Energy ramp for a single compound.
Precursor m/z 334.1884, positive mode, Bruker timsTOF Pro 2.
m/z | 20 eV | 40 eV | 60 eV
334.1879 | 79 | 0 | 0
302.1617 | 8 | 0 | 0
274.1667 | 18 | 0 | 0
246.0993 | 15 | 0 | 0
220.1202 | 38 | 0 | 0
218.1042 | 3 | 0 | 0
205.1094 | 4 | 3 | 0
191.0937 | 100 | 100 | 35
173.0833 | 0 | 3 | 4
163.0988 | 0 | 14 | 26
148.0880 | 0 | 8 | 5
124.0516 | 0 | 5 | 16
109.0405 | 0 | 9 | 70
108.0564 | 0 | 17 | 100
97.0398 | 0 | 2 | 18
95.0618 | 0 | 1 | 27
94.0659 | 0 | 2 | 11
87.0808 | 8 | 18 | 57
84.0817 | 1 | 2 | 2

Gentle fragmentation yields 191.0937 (C9H11N4O+) as the main ion, while stronger fragmentation makes 108.0564 (C5H6N3+) the main ion.
Anyone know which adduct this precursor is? [M+H]+. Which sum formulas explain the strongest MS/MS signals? 274.1667 C14H20N5O+, 246.0993 C11H12N5O2+, 220.1202 C10H14N5O+, 191.0937 C9H11N4O+, 163.0988 C8H11N4+, 109.0405 C5H5N2O+, 108.0564 C5H6N3+, 97.0398 C4H5N2O+. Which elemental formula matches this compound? C16H23N5O3. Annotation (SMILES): COC(C(=O)N1CC(C)(c2nnc(-c3cn(C)cn3)o2)C1)C(C)C.
